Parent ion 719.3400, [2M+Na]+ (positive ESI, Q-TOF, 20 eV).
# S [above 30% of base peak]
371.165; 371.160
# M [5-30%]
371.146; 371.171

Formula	C18H22F2N4O
Fragments	371.165 C18H22F2N4NaO+
